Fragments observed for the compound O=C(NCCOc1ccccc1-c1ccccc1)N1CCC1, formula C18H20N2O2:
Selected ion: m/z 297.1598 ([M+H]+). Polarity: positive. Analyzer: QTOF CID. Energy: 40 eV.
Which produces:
strong (>30%): 99.056 127.087
medium (5-30%): 84.045
CCS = 167.7
